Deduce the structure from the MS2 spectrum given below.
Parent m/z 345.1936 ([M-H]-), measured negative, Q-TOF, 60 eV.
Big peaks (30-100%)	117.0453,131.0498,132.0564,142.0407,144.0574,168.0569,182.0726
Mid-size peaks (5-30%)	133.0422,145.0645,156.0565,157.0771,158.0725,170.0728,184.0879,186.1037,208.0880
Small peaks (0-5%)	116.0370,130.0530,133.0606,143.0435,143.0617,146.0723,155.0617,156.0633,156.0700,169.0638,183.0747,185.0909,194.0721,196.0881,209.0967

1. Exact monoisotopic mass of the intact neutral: 346.2005
2. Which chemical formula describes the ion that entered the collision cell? C18H25N4O3-
3. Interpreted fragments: 182.0726 C11H8N3-; 144.0574 C8H6N3-; 142.0407 C8H4N3-; 132.0564 C7H6N3-; 117.0453 C7H5N2-
4. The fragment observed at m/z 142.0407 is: C8H4N3-
5. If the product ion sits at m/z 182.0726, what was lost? C7H17NO3
6. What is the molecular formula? C18H26N4O3
7. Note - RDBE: 8
8. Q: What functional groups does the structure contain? amide, aniline nitrogen, benzene ring, morpholine, imidazole
9. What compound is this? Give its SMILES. CN(C)C(=O)COCC1CN(c2nc3ccccc3[nH]2)CC(C)(C)O1
